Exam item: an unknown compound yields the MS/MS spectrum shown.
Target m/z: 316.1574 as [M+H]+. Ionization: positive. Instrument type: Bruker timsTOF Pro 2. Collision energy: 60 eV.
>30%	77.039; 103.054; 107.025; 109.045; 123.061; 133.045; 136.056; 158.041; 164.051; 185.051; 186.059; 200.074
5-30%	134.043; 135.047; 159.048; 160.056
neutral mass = 315.1495
precursor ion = C16H19FN5O+
fragments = 136.056 C8H7FN+, 133.045 C9H6F+, 123.061 C8H8F+, 109.045 C7H6F+, 103.054 C8H7+
diagnostic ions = 109.045 = fluorobenzyl; 77.039 = phenyl
formula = C16H18FN5O
rdbe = 10
groups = tertiary amine, benzene ring, pyrimidine, aryl fluoride
smiles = Cc1noc2ncnc(NCc3ccc(F)c(CN(C)C)c3)c12
